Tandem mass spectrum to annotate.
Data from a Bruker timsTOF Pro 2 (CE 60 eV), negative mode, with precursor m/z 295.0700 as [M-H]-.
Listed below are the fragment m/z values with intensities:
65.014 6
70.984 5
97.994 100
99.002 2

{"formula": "C12H16N4OS2", "smiles": "c1cnc(CNC(=O)Nc2ncc(C(C)(C)C)s2)s1"}
